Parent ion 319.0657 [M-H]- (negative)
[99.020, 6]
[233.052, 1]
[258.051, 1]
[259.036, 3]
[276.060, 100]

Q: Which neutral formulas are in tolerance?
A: C9H13F5N4OS (-0.1 ppm), C11H11F3N4O4 (-0.8 ppm), C11H17ClF4N2S (-2.3 ppm), C10H9FN10S (+4.2 ppm), C14H18F2O2S2 (+4.2 ppm); 77 CHNOPSFCl formulas within 10 ppm
Q: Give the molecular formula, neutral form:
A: C11H11F3N4O4
Q: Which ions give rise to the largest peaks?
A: 276.060 C10H9F3N3O3-; 259.036 C10H6F3N2O3-; 99.020 C3H3N2O2-
Q: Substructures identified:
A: amide, pyridine, trifluoromethyl
Q: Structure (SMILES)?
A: NC(=O)C(NC(=O)c1ccc(OCC(F)(F)F)nc1)C(N)=O
Q: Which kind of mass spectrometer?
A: Bruker timsTOF Pro 2
Q: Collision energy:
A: 20 eV
Q: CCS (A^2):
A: 180.2
